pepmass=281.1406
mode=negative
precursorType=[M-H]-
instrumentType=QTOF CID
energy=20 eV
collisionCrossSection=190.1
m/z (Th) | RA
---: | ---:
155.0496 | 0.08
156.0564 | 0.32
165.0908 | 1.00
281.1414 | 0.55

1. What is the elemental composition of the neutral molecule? C16H18N4O
2. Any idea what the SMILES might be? o1c(NCc2cccc(C#N)c2)nnc1C1CCCCC1
